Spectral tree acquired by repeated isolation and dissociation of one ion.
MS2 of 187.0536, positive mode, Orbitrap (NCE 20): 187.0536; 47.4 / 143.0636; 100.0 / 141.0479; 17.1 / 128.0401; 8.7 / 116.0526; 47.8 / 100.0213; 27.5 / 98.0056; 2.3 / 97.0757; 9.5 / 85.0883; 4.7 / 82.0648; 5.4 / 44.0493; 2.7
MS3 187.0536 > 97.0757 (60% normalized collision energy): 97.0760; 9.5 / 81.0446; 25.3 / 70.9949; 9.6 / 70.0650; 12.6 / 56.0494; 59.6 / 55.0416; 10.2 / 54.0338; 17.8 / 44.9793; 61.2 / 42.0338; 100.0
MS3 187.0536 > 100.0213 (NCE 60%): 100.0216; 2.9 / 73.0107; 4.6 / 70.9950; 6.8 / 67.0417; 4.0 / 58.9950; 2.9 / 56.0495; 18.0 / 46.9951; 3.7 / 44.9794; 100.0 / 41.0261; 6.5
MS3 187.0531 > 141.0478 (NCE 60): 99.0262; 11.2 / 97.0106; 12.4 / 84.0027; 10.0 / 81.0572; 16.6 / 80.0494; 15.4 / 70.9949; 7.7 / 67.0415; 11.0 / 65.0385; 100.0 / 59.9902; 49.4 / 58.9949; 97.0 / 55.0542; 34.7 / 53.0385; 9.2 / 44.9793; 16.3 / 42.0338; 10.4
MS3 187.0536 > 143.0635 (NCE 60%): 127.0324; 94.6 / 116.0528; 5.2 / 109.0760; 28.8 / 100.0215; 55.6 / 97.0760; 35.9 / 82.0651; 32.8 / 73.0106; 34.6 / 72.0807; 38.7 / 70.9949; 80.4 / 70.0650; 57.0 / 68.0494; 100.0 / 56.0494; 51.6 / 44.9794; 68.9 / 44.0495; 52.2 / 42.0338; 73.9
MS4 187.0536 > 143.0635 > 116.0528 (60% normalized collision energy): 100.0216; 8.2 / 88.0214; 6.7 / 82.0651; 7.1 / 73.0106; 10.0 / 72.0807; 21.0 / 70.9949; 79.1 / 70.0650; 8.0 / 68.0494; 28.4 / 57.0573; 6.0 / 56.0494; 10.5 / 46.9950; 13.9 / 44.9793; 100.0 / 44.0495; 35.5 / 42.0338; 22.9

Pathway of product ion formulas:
C7H11N2O2S+ -(C3H5NO2)-> C4H6NS+
C7H11N2O2S+ -(CH2O2)-> C6H9N2S+
C7H11N2O2S+ -(CO2)-> C6H11N2S+ -(CHN)-> C5H10NS+
1. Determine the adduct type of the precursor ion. [M+H]+
2. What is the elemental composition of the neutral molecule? C7H10N2O2S
3. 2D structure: C(=O)(O)C(c1cscn1)N(C)C
